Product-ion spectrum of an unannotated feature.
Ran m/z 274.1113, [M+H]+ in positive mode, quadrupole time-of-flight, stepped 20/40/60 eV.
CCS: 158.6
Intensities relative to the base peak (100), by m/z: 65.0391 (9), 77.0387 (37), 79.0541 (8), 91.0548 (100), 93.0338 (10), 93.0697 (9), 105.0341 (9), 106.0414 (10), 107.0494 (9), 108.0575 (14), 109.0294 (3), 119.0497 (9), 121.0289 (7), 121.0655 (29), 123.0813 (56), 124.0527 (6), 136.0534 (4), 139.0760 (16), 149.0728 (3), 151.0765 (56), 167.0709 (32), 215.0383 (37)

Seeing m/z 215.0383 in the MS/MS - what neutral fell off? C3H9N. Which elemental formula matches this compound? C12H19NO4S. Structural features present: methoxy, sulfonamide, benzene ring. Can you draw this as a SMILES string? COc1cc(S(=O)(=O)NC(C)C)c(OC)cc1C. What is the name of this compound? 2,5-dimethoxy-4-methyl-N-(propan-2-yl)benzene-1-sulfonamide.
